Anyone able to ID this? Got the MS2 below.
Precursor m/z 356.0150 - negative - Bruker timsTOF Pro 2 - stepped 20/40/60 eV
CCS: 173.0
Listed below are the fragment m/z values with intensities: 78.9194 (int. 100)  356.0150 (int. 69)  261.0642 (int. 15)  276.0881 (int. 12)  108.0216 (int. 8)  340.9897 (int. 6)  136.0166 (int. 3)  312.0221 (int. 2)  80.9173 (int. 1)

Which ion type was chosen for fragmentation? [M-H]-
Enter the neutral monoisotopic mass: 357.0212
What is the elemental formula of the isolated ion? C14H15BrNO5-
Annotate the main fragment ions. 340.9897 C13H12BrNO5-, 276.0881 C14H14NO5-, 261.0642 C13H11NO5-, 108.0216 C6H4O2-, 78.9194 Br-
Note: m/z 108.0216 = C6H4O2-
What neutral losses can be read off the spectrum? CH3 (a methyl radical) to 340.9897; BrH (hydrogen bromide) to 276.0881
Signature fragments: 78.9194 = bromide
Provide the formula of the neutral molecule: C14H16BrNO5
Double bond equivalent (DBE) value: 7
Functional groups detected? carboxylic acid; amide; methoxy; benzene ring; aryl bromide
What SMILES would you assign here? COc1cc(Br)c(CNC(=O)C2CC2C(=O)O)cc1OC
What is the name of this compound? 2-{[(2-bromo-4,5-dimethoxyphenyl)methyl]carbamoyl}cyclopropane-1-carboxylic acid
